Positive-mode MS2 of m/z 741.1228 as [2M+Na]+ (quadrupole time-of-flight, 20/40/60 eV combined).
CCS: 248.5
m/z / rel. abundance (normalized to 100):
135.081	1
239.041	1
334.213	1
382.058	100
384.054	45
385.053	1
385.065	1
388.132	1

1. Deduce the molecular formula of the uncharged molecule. C17H14ClN3O4
2. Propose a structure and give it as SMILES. O=C(CCn1[nH]c(=O)c2ccccc2c1=O)Nc1cccc(Cl)c1O
